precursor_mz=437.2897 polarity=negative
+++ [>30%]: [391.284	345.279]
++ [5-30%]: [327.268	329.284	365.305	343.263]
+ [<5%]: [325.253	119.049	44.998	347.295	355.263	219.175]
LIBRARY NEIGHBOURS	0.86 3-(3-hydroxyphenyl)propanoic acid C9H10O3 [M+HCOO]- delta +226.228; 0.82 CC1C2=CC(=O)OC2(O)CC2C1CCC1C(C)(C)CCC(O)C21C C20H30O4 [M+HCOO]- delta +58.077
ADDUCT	[M+HCOO]-
FORMULA	C24H40O4
FRAGMENTS	391.284 C24H39O4-; 365.305 C23H41O3-; 345.279 C23H37O2-; 329.284 C23H37O-; 327.268 C23H35O-
CLASS	Steroids and steroid derivatives
SMILES	CC(CCC(=O)O)C1CCC2C3C(O)CC4CCCCC4(C)C3CC(O)C12C
NAME	Isodeoxycholic acid
INSTRUMENT	Orbitrap ID-X
COLLISION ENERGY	60% (normalized)
